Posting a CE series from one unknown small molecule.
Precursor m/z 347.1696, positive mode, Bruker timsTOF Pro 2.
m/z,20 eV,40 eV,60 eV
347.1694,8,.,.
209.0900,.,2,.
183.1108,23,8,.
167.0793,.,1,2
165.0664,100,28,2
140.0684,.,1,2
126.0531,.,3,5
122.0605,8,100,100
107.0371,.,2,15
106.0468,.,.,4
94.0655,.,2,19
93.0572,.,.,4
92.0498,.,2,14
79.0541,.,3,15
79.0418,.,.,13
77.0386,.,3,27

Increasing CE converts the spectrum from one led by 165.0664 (C8H9N2O2+) to one led by 122.0605 (C7H8NO+).
ADDUCT: [M+H]+
FRAGMENTS: 183.1108 C7H14F3N2+; 165.0664 C8H9N2O2+; 122.0605 C7H8NO+; 94.0655 C6H8N+; 92.0498 C6H6N+; 79.0541 C6H7+; 77.0386 C6H5+
FORMULA: C15H21F3N4O2
SMILES: COc1cccc(CNC(=O)N2CCN(CC(F)(F)F)C(C)C2)n1
NAME: N-[(6-methoxypyridin-2-yl)methyl]-3-methyl-4-(2,2,2-trifluoroethyl)piperazine-1-carboxamide
